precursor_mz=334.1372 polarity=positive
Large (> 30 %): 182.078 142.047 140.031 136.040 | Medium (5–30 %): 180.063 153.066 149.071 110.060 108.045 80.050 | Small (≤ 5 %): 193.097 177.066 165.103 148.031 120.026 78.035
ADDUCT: [M+H]+
CANDIDATE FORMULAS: C9H24N3O8P (-0.5 ppm), C17H17F2N3O2 (+3.1 ppm), C12H17F6N3O (+7.0 ppm); 52 CHNOPSFCl formulas within 10 ppm
FORMULA: C17H17F2N3O2
SMILES: Cn1ccc(C(=O)NC2CCN(c3c(F)cccc3F)C2)cc1=O
INSTRUMENT: Bruker timsTOF Pro 2
COLLISION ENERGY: 40 eV
